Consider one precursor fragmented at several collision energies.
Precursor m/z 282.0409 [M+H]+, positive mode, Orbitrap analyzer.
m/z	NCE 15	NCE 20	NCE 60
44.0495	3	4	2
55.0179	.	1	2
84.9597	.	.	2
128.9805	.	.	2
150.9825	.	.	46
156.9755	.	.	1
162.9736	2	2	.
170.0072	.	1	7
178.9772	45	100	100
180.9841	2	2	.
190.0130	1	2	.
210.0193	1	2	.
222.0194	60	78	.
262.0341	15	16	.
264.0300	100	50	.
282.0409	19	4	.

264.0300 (C10H9F3NO2S+) dominates at low energy and 178.9772 (C6H2F3OS+) at high energy.
Assign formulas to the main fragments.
264.0300 C10H9F3NO2S+; 262.0341 C10H10F2NO3S+; 222.0194 C8H7F3NOS+; 178.9772 C6H2F3OS+; 150.9825 C5H2F3S+
What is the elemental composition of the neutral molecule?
C10H10F3NO3S
Tentative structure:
c1(C(F)(F)F)sccc1C(=O)N(C)CCC(=O)O
